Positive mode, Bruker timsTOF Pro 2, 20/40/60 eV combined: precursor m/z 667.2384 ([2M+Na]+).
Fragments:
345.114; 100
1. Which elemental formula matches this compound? C15H16F2N4O2
